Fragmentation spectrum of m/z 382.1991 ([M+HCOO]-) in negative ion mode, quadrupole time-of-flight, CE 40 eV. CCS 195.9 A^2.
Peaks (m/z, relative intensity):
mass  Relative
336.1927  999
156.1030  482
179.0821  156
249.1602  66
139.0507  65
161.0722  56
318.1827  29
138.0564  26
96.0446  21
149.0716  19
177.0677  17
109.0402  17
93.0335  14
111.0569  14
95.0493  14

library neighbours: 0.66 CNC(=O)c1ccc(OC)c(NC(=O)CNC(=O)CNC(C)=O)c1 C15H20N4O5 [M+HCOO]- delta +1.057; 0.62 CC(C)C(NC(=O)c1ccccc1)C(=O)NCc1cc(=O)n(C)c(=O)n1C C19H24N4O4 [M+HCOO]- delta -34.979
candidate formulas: C17H27N3O4 (+2.2 ppm), C20H26F3N (-2.5 ppm), C15H29F2N3OS (+2.8 ppm), C16H32ClNO4 (-3.2 ppm), C17H28ClN5 (-7.2 ppm); 24 CHNOPSFCl formulas within 10 ppm
formula: C17H27N3O4
groups: amide, alcohol
smiles: CCC1(C(=O)NCC2CC(c3nc(C)no3)CC2O)CCOCC1
name: 4-ethyl-N-{[(1R,2R,4S)-2-hydroxy-4-(3-methyl-1,2,4-oxadiazol-5-yl)cyclopentyl]methyl}oxane-4-carboxamide
